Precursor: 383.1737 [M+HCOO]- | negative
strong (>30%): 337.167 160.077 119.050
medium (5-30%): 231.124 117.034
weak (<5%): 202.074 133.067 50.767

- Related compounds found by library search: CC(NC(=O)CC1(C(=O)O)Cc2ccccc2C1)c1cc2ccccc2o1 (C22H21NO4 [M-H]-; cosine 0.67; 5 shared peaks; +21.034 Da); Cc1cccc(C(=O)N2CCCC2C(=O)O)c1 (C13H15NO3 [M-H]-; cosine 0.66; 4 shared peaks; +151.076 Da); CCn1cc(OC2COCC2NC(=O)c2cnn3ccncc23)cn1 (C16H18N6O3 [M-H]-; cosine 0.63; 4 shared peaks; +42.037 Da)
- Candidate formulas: C19H22N4O2 (+3.6 ppm), C16H26ClF3N2 (+5.4 ppm), C14H20F2N8 (-7.1 ppm); 36 CHNOPSFCl formulas within 10 ppm
- Anyone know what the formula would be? C19H22N4O2
- Determine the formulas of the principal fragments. 337.167 C19H21N4O2-, 160.077 C10H10NO-, 119.050 C8H7O-
- Annotation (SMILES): CC(NC(=O)NC1CCCc2c1cnn2C)c1cc2ccccc2o1
- Which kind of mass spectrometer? Bruker timsTOF Pro 2
- CE: stepped 20/40/60 eV
- Collision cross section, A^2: 211.8
